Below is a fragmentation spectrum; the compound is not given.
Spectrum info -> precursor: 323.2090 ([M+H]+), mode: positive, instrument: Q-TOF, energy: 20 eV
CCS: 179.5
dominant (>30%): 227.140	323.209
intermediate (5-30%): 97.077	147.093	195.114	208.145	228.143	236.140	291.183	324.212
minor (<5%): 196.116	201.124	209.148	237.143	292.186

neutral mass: 322.2005
precursor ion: C16H27N4O3+
fragments: 291.183 C15H23N4O2+, 227.140 C11H19N2O3+, 208.145 C11H18N3O+, 195.114 C10H15N2O2+, 97.077 C5H9N2+
formula: C16H26N4O3
rdbe: 6
groups: amide, methoxy, tertiary amine, morpholine, pyrrolidine, imidazole
smiles: COC1CC(c2nc(C)c(C)[nH]2)N(CC(=O)N2CCOCC2)C1
